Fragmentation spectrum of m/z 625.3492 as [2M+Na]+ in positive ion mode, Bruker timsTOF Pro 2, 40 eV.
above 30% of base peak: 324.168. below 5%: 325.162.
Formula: C17H23N3O2
Rdbe: 8
